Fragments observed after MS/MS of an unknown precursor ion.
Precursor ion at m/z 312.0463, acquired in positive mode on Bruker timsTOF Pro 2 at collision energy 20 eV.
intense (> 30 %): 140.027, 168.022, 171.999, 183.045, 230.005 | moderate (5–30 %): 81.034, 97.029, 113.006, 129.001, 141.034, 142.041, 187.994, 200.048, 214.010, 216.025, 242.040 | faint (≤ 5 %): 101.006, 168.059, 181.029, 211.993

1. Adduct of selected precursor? [M+H]+
2. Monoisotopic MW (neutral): 311.0383
3. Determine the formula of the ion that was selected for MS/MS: C14H15ClNO3S+
4. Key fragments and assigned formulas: 230.005 C9H9ClNO2S+, 214.010 C9H9ClNOS+, 171.999 C7H7ClNS+, 168.022 C8H7ClNO+, 140.027 C7H7ClN+
5. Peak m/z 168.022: C8H7ClNO+
6. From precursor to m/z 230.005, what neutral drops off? C5H6O
7. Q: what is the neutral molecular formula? C14H14ClNO3S
8. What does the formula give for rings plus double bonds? 8
9. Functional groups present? amide, benzene ring, furan, aryl chloride
10. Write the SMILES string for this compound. Cc1cc(Cl)ccc1NC(=O)CS(=O)c1ccoc1C
